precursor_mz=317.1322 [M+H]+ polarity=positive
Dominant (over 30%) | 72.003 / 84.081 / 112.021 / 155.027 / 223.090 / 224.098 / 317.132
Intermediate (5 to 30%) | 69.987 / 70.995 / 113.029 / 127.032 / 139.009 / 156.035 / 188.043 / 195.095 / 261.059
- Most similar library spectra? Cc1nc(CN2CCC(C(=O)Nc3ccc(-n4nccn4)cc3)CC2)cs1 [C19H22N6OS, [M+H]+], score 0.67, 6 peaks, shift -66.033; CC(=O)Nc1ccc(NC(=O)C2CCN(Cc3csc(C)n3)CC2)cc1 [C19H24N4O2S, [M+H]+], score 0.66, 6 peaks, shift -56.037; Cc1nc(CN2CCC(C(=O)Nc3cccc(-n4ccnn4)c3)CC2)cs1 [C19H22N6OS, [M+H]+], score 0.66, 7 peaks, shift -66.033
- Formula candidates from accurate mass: C17H20N2O2S (+1.2 ppm), C16H22ClFO3 (+2.4 ppm), C15H25O3PS (-4.0 ppm), C14H18F2N2O4 (+4.6 ppm); 25 CHNOPSFCl formulas within 5 ppm
- So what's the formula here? C17H20N2O2S
- Looking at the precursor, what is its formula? C17H21N2O2S+
- What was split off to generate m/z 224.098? C6H5O
- Which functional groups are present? amide, benzene ring, thiazole
- Structure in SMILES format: Cc1nc(COc2ccccc2)sc1C(=O)NC1CCCC1
- Instrument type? Orbitrap ID-X, MSn scans merged into one pseudo-MS2
- Collision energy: stepped or merged NCE 20/30/40/60
